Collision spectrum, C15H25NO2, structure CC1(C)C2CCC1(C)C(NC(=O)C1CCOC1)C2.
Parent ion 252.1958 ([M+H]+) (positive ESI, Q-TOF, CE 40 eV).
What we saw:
HIGH: 81.0702	95.0861. MID: 79.0545	99.0448	137.1333. LOW: 67.0545	71.0495	77.0388	109.1019	116.0714.
